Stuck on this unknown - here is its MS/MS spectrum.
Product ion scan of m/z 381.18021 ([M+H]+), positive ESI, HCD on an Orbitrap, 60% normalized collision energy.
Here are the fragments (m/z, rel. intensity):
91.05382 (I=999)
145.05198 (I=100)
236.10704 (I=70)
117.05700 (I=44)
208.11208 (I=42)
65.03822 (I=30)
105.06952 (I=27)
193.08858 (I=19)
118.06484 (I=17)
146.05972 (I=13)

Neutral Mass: 380.1736
Precursor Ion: C22H25N2O4+
Fragments: 236.10704 C16H14NO+; 208.11208 C15H14N+; 145.05198 C9H7NO+; 117.05700 C8H7N+; 91.05382 C7H7+; 65.03822 C5H5+
Diagnostic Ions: 91.05382 = benzyl/tropylium
Formula: C22H24N2O4
Smiles: CC(C)C(NC(=O)Cn1ccc2cc(OCc3ccccc3)ccc21)C(=O)O
